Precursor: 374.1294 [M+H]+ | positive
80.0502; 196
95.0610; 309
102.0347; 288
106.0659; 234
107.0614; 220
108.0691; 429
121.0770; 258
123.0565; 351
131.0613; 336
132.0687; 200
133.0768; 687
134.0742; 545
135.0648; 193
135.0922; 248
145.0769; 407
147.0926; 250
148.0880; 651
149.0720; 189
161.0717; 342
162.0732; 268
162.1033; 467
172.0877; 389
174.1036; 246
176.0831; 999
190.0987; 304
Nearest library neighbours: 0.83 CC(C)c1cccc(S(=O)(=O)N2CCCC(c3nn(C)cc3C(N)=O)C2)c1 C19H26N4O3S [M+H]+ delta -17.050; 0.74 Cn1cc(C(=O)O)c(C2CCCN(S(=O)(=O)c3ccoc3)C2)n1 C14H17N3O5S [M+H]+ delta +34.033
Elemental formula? C17H19N5O3S
Peak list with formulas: 176.0831 C9H10N3O+; 148.0880 C8H10N3+; 133.0768 C8H9N2+
Structure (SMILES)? Cn1cc(C(N)=O)c(C2CCCN(S(=O)(=O)c3ccccc3C#N)C2)n1
Instrument: Bruker timsTOF Pro 2
Which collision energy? 60 eV
CCS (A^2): 180.4
